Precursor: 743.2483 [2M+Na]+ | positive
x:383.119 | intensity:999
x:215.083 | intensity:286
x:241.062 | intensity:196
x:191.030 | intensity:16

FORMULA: C14H24N4O3S2
PRECURSOR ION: C28H48N8NaO6S4+
INSTRUMENT: Bruker timsTOF Pro 2
COLLISION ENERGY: 60 eV
CCS: 255.2
